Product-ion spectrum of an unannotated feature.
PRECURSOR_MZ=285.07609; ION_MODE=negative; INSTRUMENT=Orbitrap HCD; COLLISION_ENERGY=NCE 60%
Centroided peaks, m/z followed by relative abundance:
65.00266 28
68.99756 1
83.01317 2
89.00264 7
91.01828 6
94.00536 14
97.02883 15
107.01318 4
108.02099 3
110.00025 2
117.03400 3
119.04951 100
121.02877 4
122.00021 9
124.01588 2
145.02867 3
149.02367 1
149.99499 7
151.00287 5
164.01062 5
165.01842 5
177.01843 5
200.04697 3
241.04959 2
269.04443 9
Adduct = [M-H]-
Neutral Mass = 286.0841
Fragments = 269.04443 C15H9O5-; 149.99499 C7H2O4-; 122.00021 C6H2O3-; 119.04951 C8H7O-; 97.02883 C5H5O2-; 94.00536 C5H2O2-; 91.01828 C6H3O-; 89.00264 C6HO-
Formula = C16H14O5
Class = Phenylpropanoids and polyketides > Linear 1,3-diarylpropanoids
Name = Helichrysetin
Smiles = O=C(C=Cc1ccc(O)cc1)c1c(O)cc(O)cc1OC
